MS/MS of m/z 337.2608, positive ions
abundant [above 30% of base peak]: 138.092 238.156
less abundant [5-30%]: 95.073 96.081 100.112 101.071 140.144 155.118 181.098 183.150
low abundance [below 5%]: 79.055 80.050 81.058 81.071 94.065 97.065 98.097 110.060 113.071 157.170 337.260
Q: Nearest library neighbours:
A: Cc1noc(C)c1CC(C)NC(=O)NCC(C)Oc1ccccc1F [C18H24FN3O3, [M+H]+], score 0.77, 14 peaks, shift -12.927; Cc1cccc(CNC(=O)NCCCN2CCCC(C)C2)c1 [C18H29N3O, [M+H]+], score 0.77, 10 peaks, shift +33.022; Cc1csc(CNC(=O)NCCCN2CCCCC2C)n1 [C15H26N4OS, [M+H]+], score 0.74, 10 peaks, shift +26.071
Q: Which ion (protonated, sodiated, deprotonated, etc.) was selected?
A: [M+H]+
Q: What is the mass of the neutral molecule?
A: 336.2525
Q: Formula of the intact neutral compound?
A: C18H32N4O2
Q: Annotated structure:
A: Cc1noc(C)c1C(C)CNC(=O)NCC(C)N1CCC(C)CC1
Q: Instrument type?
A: Bruker timsTOF Pro 2
Q: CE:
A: 40 eV
Q: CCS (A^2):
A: 173.7
